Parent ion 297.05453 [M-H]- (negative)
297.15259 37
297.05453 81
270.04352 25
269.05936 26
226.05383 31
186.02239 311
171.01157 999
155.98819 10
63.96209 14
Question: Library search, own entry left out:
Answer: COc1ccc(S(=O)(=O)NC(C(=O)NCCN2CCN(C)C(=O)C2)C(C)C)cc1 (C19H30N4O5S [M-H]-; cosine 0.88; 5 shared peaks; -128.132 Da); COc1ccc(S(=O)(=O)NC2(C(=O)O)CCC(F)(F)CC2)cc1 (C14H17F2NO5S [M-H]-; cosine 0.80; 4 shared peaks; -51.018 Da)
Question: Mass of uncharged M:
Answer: 298.0623
Question: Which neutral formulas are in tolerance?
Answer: C12H14N2O5S (-1.8 ppm), C10H8F2N6O3 (-2.6 ppm), C12H20ClFOS2 (-3.4 ppm), C20H10O3 (-4.0 ppm); 31 CHNOPSFCl formulas within 5 ppm
Question: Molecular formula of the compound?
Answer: C12H14N2O5S
Question: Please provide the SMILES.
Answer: COc1ccc(S(=O)(=O)NC2CCC(=O)NC2=O)cc1
Question: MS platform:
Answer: Orbitrap ID-X
Question: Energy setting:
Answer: NCE 30
